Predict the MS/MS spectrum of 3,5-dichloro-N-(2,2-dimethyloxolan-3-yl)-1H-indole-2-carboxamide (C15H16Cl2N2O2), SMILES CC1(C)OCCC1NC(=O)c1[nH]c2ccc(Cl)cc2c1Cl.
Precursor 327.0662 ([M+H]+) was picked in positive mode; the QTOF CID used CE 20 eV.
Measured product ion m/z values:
mz = [81.070,98.097,99.080,116.107,211.967,228.993,309.055,327.066]
RelativeIntensity = [6,29,9,100,5,21,7,54]
CCS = 173.6
